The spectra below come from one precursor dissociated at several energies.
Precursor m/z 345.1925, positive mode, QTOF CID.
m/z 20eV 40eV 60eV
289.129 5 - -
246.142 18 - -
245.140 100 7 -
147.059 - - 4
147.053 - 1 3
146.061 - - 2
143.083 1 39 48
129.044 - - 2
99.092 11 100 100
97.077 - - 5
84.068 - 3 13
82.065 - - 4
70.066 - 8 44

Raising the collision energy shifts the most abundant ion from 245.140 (C13H17N4O+) to 99.092 (C5H11N2+).
{"adduct": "[M+H]+", "fragments": "245.140 C13H17N4O+, 143.083 C6H11N2O2+, 99.092 C5H11N2+, 84.068 C4H8N2+, 70.066 C4H8N+", "formula": "C18H24N4O3", "smiles": "c12ccccc1nc(CN1CCN(C(=O)OC(C)(C)C)CC1)[nH]c2=O"}
